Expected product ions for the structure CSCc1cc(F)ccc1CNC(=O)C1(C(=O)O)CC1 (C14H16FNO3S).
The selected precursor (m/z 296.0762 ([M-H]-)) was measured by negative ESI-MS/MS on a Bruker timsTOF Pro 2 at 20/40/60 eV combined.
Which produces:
84.046 <37> 134.042 <10> 204.084 <27> 206.099 <100> 218.099 <17> 237.063 <18> 252.086 <9> 296.076 <49>
CCS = 169.4
